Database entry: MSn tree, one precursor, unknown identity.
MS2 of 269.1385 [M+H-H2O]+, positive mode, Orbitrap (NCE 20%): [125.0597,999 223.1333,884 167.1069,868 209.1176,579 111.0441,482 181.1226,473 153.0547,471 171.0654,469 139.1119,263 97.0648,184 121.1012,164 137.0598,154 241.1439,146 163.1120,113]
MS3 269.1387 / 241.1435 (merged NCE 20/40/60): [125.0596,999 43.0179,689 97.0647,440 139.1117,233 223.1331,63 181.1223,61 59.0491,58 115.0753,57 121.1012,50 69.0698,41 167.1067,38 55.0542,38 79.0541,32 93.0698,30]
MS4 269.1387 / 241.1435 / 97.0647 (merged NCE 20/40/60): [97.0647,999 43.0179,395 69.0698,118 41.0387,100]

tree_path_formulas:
C14H21O5+, minus CO gives C13H21O4+, minus C7H12O3 gives C6H9O+
Composition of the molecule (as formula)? C14H22O6. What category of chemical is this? Fatty Acyls / Fatty alcohols. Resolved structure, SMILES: C(=O)(CC1C(=O)OC(C)(O)C1C)C(C)(CC)C(=O)OC. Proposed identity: methyl 2-ethyl-4-[(3R,4R,5S)-5-hydroxy-4,5-dimethyl-2-oxooxolan-3-yl]-2-methyl-3-oxobutanoate.
